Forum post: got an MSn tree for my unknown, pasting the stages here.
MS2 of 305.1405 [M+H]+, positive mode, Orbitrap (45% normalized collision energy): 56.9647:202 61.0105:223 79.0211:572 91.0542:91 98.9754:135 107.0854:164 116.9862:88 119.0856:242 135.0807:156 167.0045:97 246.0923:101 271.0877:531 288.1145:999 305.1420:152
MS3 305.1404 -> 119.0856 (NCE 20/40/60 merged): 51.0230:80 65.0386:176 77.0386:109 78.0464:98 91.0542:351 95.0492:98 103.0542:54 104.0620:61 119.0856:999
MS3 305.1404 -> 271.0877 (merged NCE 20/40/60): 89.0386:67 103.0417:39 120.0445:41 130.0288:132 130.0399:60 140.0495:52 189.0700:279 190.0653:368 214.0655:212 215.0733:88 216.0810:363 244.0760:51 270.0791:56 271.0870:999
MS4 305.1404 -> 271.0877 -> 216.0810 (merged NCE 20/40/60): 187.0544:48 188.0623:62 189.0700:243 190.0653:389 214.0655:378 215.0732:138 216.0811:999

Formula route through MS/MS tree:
C18H17N4O+ -(H6N2)-> C18H11N2O+ -(C2HNO)-> C16H10N+
Formula: C18H16N4O
Class: Furans / Diphenylfurans
Smiles: N=C(N)c1ccc(-c2ccc(-c3ccc(C(=N)N)cc3)o2)cc1
Name: Furamidine
